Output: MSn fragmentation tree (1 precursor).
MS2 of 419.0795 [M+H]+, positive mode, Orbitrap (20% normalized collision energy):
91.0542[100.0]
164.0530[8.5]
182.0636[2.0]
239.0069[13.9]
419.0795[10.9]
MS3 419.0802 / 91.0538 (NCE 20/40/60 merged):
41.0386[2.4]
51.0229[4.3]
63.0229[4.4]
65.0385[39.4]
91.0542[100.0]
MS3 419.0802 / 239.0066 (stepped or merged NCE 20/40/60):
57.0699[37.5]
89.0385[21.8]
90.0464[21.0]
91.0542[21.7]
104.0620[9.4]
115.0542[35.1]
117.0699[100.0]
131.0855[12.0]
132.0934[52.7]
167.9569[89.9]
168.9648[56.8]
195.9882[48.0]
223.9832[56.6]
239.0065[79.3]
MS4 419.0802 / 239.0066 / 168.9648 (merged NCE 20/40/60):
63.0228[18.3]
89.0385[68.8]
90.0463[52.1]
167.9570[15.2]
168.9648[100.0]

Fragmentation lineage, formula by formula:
C20H24BrN2OS+, minus C13H17BrN2OS gives C7H7+
C20H24BrN2OS+, minus C9H12N2S gives C11H12BrO+
Formula: C20H23BrN2OS
Smiles: CN(Cc1ccccc1)C(=S)NC(=O)c1ccc(C(C)(C)C)c(Br)c1
